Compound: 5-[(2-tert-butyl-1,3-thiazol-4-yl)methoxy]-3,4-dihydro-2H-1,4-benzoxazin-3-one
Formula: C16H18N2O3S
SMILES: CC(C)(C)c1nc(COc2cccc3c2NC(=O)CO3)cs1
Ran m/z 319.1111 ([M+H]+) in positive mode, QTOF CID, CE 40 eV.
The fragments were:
MAJOR at m/z 98.0061 [C4H4NS+] 154.0687 [C8H12NS+] 155.0765 [C8H13NS+].
MODERATE at m/z 70.9954 100.0017 112.0216 140.0533 [C7H10NS+] 156.0738.
MINOR at m/z 113.0188 157.0719.
CCS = 169.9
